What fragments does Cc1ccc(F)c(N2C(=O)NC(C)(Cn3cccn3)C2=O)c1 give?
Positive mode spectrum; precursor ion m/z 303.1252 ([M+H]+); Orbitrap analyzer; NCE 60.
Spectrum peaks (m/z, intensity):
[54.0336 | 55 C3H4N+ / 56.0492 | 44 C3H6N+ / 80.0492 | 100 / 81.0444 | 39 C4H5N2+ / 82.0284 | 55 C4H4NO+ / 107.0601 | 73 C6H7N2+ / 124.0555 | 37 C7H7FN+ / 150.0661 | 87 C7H8N3O+]
